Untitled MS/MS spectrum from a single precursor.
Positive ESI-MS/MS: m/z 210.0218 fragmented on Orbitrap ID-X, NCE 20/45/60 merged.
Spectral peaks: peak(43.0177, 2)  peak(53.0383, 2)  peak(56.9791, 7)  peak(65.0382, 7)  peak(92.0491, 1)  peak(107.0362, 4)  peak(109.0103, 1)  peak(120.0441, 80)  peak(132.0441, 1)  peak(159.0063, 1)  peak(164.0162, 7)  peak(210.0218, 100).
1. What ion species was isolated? [M+H]+
2. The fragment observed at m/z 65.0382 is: C5H5+
3. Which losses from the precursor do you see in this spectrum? CH2O2 (formic acid (or H2O + CO)) to 164.0162
4. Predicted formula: C9H7NO3S
5. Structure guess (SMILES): Cc1ccc(-c2nc(C(=O)O)cs2)o1
